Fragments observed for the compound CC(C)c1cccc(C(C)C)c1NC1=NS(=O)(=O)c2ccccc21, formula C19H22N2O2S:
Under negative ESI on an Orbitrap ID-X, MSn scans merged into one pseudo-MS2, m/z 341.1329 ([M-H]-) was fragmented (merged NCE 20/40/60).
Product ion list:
big peaks [above 30% of base peak]: 341.133
mid-size peaks [5-30%]: 63.962 141.001 201.139 247.124
small peaks [below 5%]: 61.970 79.981 92.050 180.012
